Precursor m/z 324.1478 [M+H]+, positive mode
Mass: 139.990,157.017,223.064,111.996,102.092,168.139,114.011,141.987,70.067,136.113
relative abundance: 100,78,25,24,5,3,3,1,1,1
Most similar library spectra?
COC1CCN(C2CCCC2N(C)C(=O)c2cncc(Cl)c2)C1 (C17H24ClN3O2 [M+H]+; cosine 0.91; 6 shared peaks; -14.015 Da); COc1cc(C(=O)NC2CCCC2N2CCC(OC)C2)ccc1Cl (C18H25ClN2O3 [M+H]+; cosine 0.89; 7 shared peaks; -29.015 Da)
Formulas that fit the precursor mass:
C16H22ClN3O2 (+1.5 ppm), C22H17N3 (-5.3 ppm), C11H19F6N3O (-8.4 ppm), C13H26ClN3O2S (-9.0 ppm), C9H21N7O4S (+9.1 ppm); 36 CHNOPSFCl formulas within 10 ppm
Elemental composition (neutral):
C16H22ClN3O2
Ion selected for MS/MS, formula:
C16H23ClN3O2+
Fragment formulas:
223.064 C11H12ClN2O+; 157.017 C6H6ClN2O+; 139.990 C6H3ClNO+; 111.996 C5H3ClN+; 102.092 C5H12NO+
Which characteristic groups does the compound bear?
amide; methoxy; tertiary amine; pyridine; pyrrolidine; aryl chloride
What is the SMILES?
COC1CCN(C2CCCC2NC(=O)c2cncc(Cl)c2)C1
What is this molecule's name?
5-chloro-N-[(1R,2S)-2-(3-methoxypyrrolidin-1-yl)cyclopentyl]pyridine-3-carboxamide
Which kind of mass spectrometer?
Bruker timsTOF Pro 2
CE:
40 eV
Collision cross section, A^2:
179.6
